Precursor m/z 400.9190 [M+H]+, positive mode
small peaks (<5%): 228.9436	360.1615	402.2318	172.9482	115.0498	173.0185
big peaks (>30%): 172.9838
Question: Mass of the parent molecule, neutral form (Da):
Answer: 399.9122
Question: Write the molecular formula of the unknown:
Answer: C12H9BrN4OS3
Question: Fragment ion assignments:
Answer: 172.9838 C5H5N2OS2+
Question: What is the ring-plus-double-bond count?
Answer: 10
Question: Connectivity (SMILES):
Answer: Cc1nnc(SCC(=O)Nc2nc3ccc(Br)cc3s2)s1
Question: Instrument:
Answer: Orbitrap ID-X
Question: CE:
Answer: NCE 20
